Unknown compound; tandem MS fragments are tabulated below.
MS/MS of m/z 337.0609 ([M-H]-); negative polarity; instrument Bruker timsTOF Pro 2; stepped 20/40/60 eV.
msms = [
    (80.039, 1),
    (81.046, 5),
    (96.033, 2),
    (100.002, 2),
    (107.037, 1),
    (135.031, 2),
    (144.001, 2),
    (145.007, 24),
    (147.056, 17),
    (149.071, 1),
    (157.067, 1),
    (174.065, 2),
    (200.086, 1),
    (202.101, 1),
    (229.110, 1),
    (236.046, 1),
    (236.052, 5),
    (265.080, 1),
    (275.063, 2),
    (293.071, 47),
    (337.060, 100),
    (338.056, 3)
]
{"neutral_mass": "338.0685", "precursor_ion": "C13H13N4O5S-", "fragments": "293.071 C12H13N4O3S-, 147.056 C8H7N2O-, 145.007 C4H5N2O2S-, 81.046 C4H5N2-", "neutral_losses": "CO2 (carbon dioxide) to 293.071", "formula": "C13H14N4O5S", "rdbe": "9", "groups": "carboxylic acid, amide, aniline nitrogen, sulfonamide, benzene ring, imidazole", "smiles": "Cn1cnc(S(=O)(=O)Nc2ccc(C(=O)NCC(=O)O)cc2)c1"}
